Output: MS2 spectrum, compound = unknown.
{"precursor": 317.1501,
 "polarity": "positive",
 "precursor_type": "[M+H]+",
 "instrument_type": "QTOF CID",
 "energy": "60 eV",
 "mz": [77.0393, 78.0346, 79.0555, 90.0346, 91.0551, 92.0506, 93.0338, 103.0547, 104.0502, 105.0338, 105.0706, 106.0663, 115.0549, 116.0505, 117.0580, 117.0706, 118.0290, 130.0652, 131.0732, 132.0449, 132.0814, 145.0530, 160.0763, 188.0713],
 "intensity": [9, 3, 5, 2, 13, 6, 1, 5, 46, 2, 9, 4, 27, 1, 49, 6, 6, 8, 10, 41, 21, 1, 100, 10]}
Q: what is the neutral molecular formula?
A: C17H20N2O4
Q: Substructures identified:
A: carboxylic acid; amide; lactam; benzene ring; pyrrolidine
Q: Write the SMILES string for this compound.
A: CC1(C(=O)O)CCN(C(=O)c2cccc(N3CCCC3=O)c2)C1
